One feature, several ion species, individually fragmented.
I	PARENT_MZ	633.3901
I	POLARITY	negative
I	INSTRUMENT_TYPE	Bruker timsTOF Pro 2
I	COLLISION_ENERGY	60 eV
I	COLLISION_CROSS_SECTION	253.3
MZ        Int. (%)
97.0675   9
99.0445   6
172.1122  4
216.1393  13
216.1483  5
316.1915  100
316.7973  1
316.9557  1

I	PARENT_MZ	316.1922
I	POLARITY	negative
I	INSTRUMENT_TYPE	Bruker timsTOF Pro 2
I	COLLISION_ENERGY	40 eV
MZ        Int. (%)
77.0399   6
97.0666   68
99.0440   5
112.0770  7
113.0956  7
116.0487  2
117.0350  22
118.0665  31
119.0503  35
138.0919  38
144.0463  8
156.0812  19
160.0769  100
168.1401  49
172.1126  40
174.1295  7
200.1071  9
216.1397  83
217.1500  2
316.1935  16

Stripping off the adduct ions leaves 317.1987 from 633.3901 as [2M-H]-, 317.1995 from 316.1922 as [M-H]-.
Assigned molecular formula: C19H27NO3
Annotated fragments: from the [2M-H]- precursor, 316.1915 C19H26NO3-; 216.1393 C14H18NO-; 172.1122 C12H14N-; 99.0445 C5H7O2-; 97.0675 C6H9O-
Which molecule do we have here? 5-(4,4-dimethyl-2-phenylpyrrolidin-1-yl)-3,3-dimethyl-5-oxopentanoic acid
Canonical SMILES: CC(C)(CC(=O)O)CC(=O)N1CC(C)(C)CC1c1ccccc1
